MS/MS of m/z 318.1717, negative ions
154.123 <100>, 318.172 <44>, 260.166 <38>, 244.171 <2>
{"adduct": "[M-H]-", "neutral_mass": "319.1784", "candidate_formulas": "C11H25N7O2S (-0.2 ppm), C18H25NO4 (+1.9 ppm), C15H29NO4S (-8.6 ppm); 20 CHNOPSFCl formulas within 10 ppm", "formula": "C18H25NO4", "precursor_ion": "C18H24NO4-", "fragments": "260.166 C16H22NO2-; 154.123 C9H16NO-", "groups": "carboxylic acid, amide, benzene ring", "smiles": "CN(Cc1ccc(OCC(=O)O)cc1)C(=O)C1CCCCCC1", "instrument": "Bruker timsTOF Pro 2", "collision_energy": "20 eV"}
